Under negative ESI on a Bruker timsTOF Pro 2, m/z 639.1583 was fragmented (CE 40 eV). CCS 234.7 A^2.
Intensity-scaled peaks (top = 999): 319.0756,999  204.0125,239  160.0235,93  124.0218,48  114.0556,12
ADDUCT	[2M-H]-
FORMULA	C15H16N2O4S
FRAGMENTS	319.0756 C15H15N2O4S-; 204.0125 C10H6NO2S-; 160.0235 C9H6NS-; 124.0218 C6H6NS-
SMILES	O=C(O)C1CCN(C(=O)CC2Sc3ccccc3NC2=O)C1
